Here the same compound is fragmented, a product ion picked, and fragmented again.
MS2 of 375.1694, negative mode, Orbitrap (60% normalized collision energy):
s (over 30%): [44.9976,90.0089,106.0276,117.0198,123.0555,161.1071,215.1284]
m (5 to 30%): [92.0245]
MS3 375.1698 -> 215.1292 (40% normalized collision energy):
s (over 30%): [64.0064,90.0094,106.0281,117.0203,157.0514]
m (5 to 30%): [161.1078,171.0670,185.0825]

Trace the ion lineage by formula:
C18H24ClN6O- -(C6H9ClN2O)-> C12H15N4-
Precursor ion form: [M+Cl]-
What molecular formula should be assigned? C18H24N6O
Give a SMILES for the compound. CCCC(CCC)C(=O)Nc1c(C#N)cnn1-c1nc(C)cc(C)n1
